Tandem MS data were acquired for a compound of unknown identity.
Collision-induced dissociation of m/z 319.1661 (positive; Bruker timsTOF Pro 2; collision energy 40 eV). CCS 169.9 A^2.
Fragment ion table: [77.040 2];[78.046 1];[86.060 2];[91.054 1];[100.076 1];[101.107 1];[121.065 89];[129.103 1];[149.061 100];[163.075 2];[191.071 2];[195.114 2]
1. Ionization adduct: [M+H]+
2. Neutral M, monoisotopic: 318.1580
3. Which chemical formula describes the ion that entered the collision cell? C17H23N2O4+
4. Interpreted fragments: 149.061 C9H9O2+, 121.065 C8H9O+
5. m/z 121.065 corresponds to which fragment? C8H9O+
6. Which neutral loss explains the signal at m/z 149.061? C8H14N2O2
7. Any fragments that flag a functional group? 77.040 = phenyl
8. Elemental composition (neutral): C17H22N2O4
9. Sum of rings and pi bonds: 8
10. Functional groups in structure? amide; lactam; methoxy; benzene ring
11. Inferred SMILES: COc1ccc2c(c1)OCC2CC(=O)N1CCCNC(=O)C1C
